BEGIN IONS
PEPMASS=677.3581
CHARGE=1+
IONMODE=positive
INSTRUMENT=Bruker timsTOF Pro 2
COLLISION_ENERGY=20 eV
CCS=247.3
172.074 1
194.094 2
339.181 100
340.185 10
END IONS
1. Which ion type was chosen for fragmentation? [2M+H]+
2. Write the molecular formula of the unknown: C19H22N4O2
3. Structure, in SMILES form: c1(C)cc(C)cc2[nH]c(C(=O)N3CCCC(c4noc(C)n4)C3)cc12
4. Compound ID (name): 4,6-dimethyl-2-[3-(5-methyl-1,2,4-oxadiazol-3-yl)piperidine-1-carbonyl]-1H-indole
